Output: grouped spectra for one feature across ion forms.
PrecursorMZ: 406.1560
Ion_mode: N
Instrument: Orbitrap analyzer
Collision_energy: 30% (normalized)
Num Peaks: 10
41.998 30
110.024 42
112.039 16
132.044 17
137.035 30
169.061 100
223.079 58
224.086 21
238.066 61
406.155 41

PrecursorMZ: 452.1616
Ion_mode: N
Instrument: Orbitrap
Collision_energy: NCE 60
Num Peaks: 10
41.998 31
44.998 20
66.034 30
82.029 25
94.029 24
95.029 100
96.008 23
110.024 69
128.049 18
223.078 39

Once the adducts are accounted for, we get 407.1633 from 406.1560 as [M-H]-; 407.1634 from 452.1616 as [M+HCOO]-.
{"formula": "C23H22FN3O3", "fragments": "from the [M-H]- precursor, 224.086 C15H11FN-, 169.061 C7H9N2O3-, 137.035 C6H5N2O2-, 110.024 C5H4NO2-, 41.998 CNO-", "smiles": "COc1cc(CCC(=O)NCC(c2ccc(F)cc2)c2c[nH]c3ccccc23)on1"}
